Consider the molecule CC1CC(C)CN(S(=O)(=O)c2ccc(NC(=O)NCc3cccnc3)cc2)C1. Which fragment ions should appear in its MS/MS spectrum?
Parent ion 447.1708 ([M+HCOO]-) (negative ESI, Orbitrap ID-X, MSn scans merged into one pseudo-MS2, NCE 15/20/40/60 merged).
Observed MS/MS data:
91.043 <404>
107.038 <443>
155.004 <999>
267.117 <645>
401.165 <873>
